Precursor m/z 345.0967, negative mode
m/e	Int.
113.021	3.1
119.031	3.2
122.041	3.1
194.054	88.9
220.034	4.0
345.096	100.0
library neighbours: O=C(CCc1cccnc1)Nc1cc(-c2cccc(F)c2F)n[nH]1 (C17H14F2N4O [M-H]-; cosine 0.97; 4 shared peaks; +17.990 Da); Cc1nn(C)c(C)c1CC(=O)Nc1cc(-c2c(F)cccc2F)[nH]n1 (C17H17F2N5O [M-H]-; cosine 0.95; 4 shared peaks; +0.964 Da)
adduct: [M-H]-
neutral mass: 346.1041
candidate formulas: C17H13F3N4O (-0.5 ppm), C14H26Cl2FO2P (+2.4 ppm), C19H17ClF2N2 (-2.5 ppm), C13H25Cl2FN2OS (-2.6 ppm), C13H24ClFO5S (+6.6 ppm); 90 CHNOPSFCl formulas within 10 ppm
formula: C17H13F3N4O
fragments: 220.034 C10H4F2N3O-, 194.054 C9H6F2N3-, 122.041 C7H5FN-, 113.021 C6H3F2-
rdbe: 12
smiles: O=C(CCc1cncc(F)c1)Nc1cc(-c2cccc(F)c2F)n[nH]1
instrument: Bruker timsTOF Pro 2
collision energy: stepped 20/40/60 eV
ccs: 190.8
